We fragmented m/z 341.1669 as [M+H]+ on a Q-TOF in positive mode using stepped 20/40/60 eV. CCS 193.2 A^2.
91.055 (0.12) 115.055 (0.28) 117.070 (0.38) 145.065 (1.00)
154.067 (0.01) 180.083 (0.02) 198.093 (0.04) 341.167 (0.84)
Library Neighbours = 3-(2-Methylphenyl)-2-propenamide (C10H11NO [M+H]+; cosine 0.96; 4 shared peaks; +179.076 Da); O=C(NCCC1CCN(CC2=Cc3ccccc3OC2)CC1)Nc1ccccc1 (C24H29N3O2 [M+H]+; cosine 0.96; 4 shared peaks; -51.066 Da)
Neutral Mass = 340.1587
Candidate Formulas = C12H28N4O3S2 (-1.9 ppm), C20H21FN2O2 (+2.7 ppm), C15H21F5N2O (+6.5 ppm), C16H30Cl2O3 (+7.1 ppm), C13H26F2N4S2 (+8.6 ppm); 46 CHNOPSFCl formulas within 10 ppm
Formula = C20H21FN2O2
Diagnostic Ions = 91.055 = benzyl/tropylium
Smiles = O=C(Nc1cc(F)cc(N2CCOCC2)c1)c1ccc2c(c1)CCC2
